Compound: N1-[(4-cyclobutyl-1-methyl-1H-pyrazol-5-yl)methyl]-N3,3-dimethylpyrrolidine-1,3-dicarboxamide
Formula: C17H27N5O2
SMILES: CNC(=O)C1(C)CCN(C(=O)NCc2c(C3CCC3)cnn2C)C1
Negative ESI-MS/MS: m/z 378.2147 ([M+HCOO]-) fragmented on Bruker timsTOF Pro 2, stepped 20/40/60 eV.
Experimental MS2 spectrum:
Intense (> 30 %)	141.1035 [C7H13N2O-],332.2088 [C17H26N5O2-]
Moderate (5–30 %)	98.0612 [C5H8NO-]
Faint (≤ 5 %)	378.2143
